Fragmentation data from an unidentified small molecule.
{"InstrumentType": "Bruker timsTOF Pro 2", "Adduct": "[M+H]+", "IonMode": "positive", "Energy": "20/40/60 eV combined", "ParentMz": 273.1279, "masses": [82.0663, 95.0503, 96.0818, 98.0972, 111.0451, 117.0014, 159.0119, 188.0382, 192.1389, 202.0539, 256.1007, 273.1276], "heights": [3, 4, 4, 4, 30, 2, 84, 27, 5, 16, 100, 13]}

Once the [M+H]+ adduct is accounted for, M = 273.1279 - 1.0073 = 272.1206 Da.
Exam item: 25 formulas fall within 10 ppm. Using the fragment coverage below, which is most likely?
C12H18ClFN4 +0.8 ppm, 84%
C10H14F2N6O +3.3 ppm, 84%
C12H20N2O3S +4.3 ppm, 97%
C10H22F2N2S2 +5.1 ppm, 83%
No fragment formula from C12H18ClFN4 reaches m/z 117.0014, yet C12H20N2O3S explains it as C4H5O2S+.
Final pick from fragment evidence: C12H20N2O3S, at +4.3 ppm, RDBE 4.
Identify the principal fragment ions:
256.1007 C12H18NO3S+, loss of ammonia (H3N)
202.0539 C8H12NO3S+, loss of C4H9N
188.0382 C7H10NO3S+, loss of C5H11N
159.0119 C6H7O3S+, loss of C6H14N2
98.0972 C6H12N+, loss of C6H9NO3S
96.0818 C6H10N+, loss of C6H11NO3S
95.0503 C6H7O+, loss of C6H14N2O2S
Fragmentation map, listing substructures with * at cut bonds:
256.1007 *C1CCN(S(=O)(=O)c2cc(C)oc2C)C(C)C1
188.0382 *CN(*)S(=O)(=O)c1cc(C)oc1C
159.0119 *S(=O)(=O)c1cc(C)oc1C
96.0818 *C1CCN(*)C(C)C1
Identified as c1(C)cc(S(=O)(=O)N2CCC(N)CC2C)c(C)o1 (molecular formula C12H20N2O3S).
